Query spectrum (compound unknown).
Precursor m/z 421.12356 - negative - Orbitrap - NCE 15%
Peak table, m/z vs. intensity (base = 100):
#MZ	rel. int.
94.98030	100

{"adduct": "[M+Cl]-", "formula": "C23H19FN4O", "smiles": "c1ccccc1-n1cc(CNC(=O)Cc2cccnc2)c(-c2ccc(F)cc2)n1"}
